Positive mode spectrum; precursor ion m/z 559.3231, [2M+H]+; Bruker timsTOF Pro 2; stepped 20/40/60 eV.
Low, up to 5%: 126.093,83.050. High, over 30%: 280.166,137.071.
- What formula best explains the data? C14H21N3O3
- Can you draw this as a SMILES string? CCc1nn(C)cc1C(=O)N1CCOC2(CCOC2)C1
